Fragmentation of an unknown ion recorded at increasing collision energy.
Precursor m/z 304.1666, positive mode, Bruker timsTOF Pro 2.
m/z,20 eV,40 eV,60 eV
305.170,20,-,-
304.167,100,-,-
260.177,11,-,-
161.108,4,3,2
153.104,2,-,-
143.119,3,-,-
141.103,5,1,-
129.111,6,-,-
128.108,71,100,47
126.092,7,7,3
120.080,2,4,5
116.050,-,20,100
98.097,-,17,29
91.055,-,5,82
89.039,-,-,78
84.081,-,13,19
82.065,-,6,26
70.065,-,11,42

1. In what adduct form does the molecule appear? [M+H]+
2. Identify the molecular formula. C16H21N3O3
3. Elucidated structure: C1(C)CN(CCn2c(-c3ccccc3C)noc2=O)CCO1
